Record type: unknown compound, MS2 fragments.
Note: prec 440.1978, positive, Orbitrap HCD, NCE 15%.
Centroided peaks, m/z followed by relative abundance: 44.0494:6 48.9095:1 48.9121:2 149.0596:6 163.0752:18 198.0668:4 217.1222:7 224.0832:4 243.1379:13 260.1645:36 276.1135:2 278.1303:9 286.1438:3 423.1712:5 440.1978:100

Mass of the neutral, [M+H]+ basis: 440.1978 - 1.0073 = 439.1905 Da
Elemental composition C24H26FN3O4 (-0.5 ppm, RDBE 13), picked from 74 formulas within 5 ppm.
Fragment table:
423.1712 C24H24FN2O4+, loss of ammonia (H3N)
278.1303 C14H17FN3O2+, loss of C10H10O2
260.1645 C16H22NO2+, loss of C8H5FN2O2
243.1379 C16H19O2+, loss of C8H8FN3O2
217.1222 C14H17O2+, loss of C10H10FN3O2
198.0668 C8H9FN3O2+, loss of C16H18O2
163.0752 C10H11O2+, loss of C14H16FN3O2
149.0596 C9H9O2+, loss of C15H18FN3O2
44.0494 C2H6N+, loss of C22H21FN2O4
Fragment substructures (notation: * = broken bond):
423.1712 *C(=O)c1cc(NC(=O)N2CC3(CCCC3)c3cc4c(cc3C2C)OCCO4)ccc1F
278.1303 *N(CC1(*)CCCC1)C(=O)Nc1ccc(F)c(C(N)=O)c1
260.1645 *N1CC2(CCCC2)c2cc3c(cc2C1C)OCCO3
243.1379 *CC1(c2cc3c(cc2C(*)C)OCCO3)CCCC1
The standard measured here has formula C24H26FN3O4 and structure O1CCOc2cc3c(cc21)C1(CCCC1)CN(C(=O)Nc1ccc(F)c(C(N)=O)c1)C3C.
